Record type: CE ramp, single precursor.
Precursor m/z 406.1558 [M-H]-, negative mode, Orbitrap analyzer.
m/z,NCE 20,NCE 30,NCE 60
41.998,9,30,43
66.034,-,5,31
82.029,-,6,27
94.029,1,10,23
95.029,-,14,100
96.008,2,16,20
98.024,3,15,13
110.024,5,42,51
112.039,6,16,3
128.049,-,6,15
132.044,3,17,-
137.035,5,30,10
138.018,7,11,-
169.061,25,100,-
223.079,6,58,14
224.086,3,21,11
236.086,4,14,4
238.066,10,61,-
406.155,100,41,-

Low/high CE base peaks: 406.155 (C23H21FN3O3-) / 95.029 (C6H4F-).
- Peak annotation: 236.086 C16H11FN-; 224.086 C15H11FN-; 169.061 C7H9N2O3-; 138.018 C6H4NO3-; 137.035 C6H5N2O2-; 128.049 C9H6N-; 112.039 C5H6NO2-; 110.024 C5H4NO2-
- Neutral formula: C23H22FN3O3
- Can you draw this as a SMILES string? COc1cc(CCC(=O)NCC(c2ccc(F)cc2)c2c[nH]c3ccccc23)on1
